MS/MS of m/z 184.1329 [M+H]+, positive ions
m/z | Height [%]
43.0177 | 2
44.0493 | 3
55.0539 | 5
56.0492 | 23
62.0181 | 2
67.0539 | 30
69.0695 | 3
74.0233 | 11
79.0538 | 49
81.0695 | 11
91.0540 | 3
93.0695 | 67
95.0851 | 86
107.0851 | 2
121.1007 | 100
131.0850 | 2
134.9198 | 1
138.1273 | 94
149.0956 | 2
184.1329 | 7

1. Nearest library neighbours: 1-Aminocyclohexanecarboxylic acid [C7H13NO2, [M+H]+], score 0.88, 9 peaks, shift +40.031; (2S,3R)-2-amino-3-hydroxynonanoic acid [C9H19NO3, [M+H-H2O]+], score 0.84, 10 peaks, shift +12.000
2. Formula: C10H17NO2
3. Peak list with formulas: 138.1273 C9H16N+, 121.1007 C9H13+, 95.0851 C7H11+, 93.0695 C7H9+, 79.0538 C6H7+
4. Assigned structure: O=C(O)C1CCC2CCCCC2N1
5. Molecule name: decahydroquinoline-2-carboxylic acid
6. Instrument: Orbitrap ID-X
7. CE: NCE 45
